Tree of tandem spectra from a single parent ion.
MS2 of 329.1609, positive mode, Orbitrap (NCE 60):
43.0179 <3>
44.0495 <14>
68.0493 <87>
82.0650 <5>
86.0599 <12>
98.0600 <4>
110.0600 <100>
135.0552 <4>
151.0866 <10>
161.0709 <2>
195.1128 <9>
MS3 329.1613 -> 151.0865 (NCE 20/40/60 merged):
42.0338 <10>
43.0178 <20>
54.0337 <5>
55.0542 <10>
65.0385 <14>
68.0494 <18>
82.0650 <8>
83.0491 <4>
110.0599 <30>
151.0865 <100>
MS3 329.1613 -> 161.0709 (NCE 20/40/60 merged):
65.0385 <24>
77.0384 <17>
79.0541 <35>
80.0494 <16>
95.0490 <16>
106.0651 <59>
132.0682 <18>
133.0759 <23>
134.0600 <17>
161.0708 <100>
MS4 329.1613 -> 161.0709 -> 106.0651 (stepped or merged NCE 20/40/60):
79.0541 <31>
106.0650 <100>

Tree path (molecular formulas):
C17H21N4O3+ -(C9H10N2O2)-> C8H11N2O+
C17H21N4O3+ -(C8H12N2O2)-> C9H9N2O+ -(C2HNO)-> C7H8N+
1. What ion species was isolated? [M+H]+
2. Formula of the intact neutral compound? C17H20N4O3
3. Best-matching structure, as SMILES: Cc1noc(C)c1CCC(=O)NCCn1cc(-c2ccco2)cn1
